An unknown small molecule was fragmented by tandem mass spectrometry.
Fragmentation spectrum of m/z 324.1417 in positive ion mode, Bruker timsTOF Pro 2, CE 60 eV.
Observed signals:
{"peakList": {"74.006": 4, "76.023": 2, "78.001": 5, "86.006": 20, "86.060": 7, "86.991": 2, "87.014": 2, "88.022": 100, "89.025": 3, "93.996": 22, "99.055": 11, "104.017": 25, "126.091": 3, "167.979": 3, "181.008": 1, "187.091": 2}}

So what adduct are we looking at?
[M+H]+
Which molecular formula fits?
C12H25N3O3S2
What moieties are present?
amide, sulfonamide, thioether
Structural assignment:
CC(C)N(C)C(=O)C1CSCN1S(=O)(=O)N(C)C(C)C
